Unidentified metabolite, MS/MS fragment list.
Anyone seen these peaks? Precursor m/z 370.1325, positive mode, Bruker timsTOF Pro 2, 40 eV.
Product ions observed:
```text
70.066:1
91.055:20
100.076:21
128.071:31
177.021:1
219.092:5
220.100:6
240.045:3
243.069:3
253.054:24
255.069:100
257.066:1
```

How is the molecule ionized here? [M+H]+
Anyone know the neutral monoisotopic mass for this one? 369.1244
What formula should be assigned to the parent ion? C20H21ClN3O2+
Can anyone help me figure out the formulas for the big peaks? 255.069 C15H12ClN2+; 253.054 C15H10ClN2+; 128.071 C6H10NO2+
Peak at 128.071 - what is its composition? C6H10NO2+
Single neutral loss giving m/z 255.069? C5H9NO2
Diagnostic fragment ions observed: 91.055 = benzyl/tropylium
Formula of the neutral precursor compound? C20H20ClN3O2
Degrees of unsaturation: 12
Can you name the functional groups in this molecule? carboxylic acid, tertiary amine, benzene ring, pyrrolidine, imidazole, aryl chloride
In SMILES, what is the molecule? c12cc(Cl)ccc1n(Cc1ccccc1)c(CN1CCCC1C(=O)O)n2
What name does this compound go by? 1-[(1-benzyl-5-chloro-1H-1,3-benzodiazol-2-yl)methyl]pyrrolidine-2-carboxylic acid
